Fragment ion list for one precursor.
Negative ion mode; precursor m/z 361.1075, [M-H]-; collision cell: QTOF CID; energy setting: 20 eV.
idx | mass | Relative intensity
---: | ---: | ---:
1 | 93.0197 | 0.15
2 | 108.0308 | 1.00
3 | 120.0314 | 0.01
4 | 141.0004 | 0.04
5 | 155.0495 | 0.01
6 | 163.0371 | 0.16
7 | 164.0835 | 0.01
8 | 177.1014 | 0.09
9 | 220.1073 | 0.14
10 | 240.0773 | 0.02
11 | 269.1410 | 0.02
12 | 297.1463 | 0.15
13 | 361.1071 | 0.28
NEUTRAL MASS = 362.1161
FORMULA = C15H18N6O3S
RDBE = 10
SMILES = c1(-c2nnc[nH]2)noc(C(NS(=O)(=O)c2ccccc2)C(C)(C)C)n1
NAME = N-{2,2-dimethyl-1-[3-(4H-1,2,4-triazol-3-yl)-1,2,4-oxadiazol-5-yl]propyl}benzenesulfonamide
